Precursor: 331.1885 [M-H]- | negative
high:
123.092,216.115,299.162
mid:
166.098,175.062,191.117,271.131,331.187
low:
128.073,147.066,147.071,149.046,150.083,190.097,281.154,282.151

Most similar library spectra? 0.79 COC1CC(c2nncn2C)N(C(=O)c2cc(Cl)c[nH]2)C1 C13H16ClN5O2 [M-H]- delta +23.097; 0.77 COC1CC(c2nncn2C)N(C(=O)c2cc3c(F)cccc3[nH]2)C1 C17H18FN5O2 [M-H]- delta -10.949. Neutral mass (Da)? 332.1961. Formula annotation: C16H24N6O2. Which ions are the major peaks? 299.162 C15H19N6O-; 281.154 C15H17N6-; 271.131 C13H15N6O-; 216.115 C12H14N3O-; 175.062 C8H7N4O-; 166.098 C8H12N3O-; 147.066 C7H7N4-; 123.092 C7H11N2-. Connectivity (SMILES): COC1CC(c2nncn2C)N(C(=O)c2cc(C(C)(C)C)n[nH]2)C1. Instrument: Bruker timsTOF Pro 2. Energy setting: 40 eV. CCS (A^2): 194.2.
